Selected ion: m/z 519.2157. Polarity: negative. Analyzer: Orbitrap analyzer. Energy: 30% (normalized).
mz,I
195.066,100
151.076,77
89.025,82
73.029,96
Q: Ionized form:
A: [M-H]-
Q: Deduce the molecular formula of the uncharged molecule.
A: C28H37ClO7
Q: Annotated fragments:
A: 195.066 C10H11O4-; 151.076 C9H11O2-; 89.025 C3H5O3-; 73.029 C3H5O2-
Q: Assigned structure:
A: CCC(=O)OCC(=O)C1(OC(=O)CC)C(C)CC2C3CCC4=CC(=O)C=CC4(C)C3(Cl)C(O)CC21C
Q: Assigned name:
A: Beclomethasone dipropionate
